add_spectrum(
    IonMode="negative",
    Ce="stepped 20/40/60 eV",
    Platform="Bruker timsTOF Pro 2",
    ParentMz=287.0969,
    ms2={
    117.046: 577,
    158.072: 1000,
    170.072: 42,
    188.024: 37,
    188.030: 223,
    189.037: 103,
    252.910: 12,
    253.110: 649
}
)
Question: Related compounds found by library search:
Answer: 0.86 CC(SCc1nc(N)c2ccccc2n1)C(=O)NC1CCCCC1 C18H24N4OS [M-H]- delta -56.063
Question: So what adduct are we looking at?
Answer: [M-H]-
Question: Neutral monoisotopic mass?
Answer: 288.1045
Question: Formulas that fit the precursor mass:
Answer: C14H16N4OS (-1.1 ppm), C10H19ClF2N2O3 (-3.6 ppm), C12H21N2O2PS (-6.8 ppm), C14H21FOS2 (+8.3 ppm); 37 CHNOPSFCl formulas within 10 ppm
Question: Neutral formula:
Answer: C14H16N4OS
Question: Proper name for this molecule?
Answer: 2-{[(4-aminoquinazolin-2-yl)methyl]sulfanyl}-N-(prop-2-en-1-yl)acetamide
Question: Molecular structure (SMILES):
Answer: C=CCNC(=O)CSCc1nc(N)c2ccccc2n1
